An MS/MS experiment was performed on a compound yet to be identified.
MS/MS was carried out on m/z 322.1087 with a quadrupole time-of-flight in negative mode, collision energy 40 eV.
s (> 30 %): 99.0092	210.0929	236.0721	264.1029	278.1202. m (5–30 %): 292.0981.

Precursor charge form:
[M-H]-
Which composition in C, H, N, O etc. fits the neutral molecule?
C19H17NO4
Propose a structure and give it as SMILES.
O=C(O)C1CC(=O)N(c2cccc(-c3ccc4c(c3)CCO4)c2)C1
